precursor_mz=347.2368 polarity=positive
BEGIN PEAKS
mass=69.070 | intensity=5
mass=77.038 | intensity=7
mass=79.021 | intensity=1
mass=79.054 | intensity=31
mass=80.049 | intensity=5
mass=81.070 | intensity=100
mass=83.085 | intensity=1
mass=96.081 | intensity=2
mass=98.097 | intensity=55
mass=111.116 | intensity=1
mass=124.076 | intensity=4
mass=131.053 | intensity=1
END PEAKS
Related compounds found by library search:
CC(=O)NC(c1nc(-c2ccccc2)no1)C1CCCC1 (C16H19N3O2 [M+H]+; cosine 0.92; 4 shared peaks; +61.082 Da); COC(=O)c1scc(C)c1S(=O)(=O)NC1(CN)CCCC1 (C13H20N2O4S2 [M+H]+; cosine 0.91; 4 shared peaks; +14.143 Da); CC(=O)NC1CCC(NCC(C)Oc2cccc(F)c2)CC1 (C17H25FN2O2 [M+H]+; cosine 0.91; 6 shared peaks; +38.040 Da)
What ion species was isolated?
[M+H]+
Neutral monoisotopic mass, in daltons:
346.2290
Candidate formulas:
C15H28F2N6O (+0.7 ppm), C17H34N2O3S (+1.5 ppm), C20H30F4 (+3.3 ppm); 16 CHNOPSFCl formulas within 10 ppm
From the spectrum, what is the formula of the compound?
C17H34N2O3S
Key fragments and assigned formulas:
98.097 C6H12N+; 81.070 C6H9+; 79.054 C6H7+
Common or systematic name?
1-[2-(ethanesulfinyl)cyclohexyl]-3-(3-hydroxy-2,2,4-trimethylpentyl)urea
Report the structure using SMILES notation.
C1CCCC(NC(=O)NCC(C)(C)C(O)C(C)C)C1S(=O)CC
Instrument:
Bruker timsTOF Pro 2
Collision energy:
60 eV
CCS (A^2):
185.4
